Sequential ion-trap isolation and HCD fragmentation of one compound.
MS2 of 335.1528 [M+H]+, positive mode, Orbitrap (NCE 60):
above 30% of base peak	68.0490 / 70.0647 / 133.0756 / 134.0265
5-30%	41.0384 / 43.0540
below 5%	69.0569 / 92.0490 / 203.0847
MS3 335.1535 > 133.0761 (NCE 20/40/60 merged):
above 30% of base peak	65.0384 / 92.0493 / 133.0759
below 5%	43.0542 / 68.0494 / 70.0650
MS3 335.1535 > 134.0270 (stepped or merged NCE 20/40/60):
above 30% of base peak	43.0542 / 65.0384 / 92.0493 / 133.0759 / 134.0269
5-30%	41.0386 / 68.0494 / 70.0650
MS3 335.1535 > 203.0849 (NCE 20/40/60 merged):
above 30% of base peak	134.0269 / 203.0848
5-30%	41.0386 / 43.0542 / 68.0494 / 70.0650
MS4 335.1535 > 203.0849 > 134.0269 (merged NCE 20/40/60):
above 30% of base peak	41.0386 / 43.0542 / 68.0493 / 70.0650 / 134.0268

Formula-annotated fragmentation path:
C16H23N4O2S+ -(C8H14N2O2S)-> C8H9N2+
C16H23N4O2S+ -(C12H15N3)-> C4H8NO2S+
C16H23N4O2S+ -(C8H8N2)-> C8H15N2O2S+ -(C4H7N)-> C4H8NO2S+
formula: C16H22N4O2S
smiles: Cc1nc2ccccc2n1C1CCN(S(=O)(=O)N2CCCC2)C1
